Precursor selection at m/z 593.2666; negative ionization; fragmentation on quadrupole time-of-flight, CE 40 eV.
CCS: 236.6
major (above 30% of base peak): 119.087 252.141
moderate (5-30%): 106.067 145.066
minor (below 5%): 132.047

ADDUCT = [2M-H]-
FORMULA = C18H19NO3
SMILES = Cc1ccc(C)c(CC(=O)Nc2cccc(CC(=O)O)c2)c1
